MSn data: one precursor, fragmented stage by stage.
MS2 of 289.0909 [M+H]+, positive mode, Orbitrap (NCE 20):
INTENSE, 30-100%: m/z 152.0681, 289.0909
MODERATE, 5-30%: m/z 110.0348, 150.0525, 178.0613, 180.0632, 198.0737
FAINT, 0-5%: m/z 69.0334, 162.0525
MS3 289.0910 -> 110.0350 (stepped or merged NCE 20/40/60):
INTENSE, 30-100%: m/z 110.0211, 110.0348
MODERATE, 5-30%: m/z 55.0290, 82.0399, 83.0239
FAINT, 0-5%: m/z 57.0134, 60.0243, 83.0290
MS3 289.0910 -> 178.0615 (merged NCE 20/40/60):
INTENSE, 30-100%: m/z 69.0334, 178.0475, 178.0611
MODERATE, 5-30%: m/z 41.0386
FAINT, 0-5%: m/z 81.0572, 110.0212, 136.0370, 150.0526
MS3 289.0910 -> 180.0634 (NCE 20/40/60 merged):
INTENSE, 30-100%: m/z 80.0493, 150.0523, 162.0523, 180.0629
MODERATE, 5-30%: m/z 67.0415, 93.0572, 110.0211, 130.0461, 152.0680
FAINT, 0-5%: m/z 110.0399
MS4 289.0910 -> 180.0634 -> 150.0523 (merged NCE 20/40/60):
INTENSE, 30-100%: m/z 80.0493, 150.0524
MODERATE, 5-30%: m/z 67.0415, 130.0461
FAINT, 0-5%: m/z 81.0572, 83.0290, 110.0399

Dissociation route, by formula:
C11H12F3N4O2+ -(C7H8F3NO)-> C4H4N3O+
C11H12F3N4O2+ -(C3H4F3N)-> C8H8N3O2+
Q: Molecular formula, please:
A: C11H11F3N4O2
Q: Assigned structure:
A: FC(F)(F)CN1CCC(c2nc(-c3cocn3)no2)C1
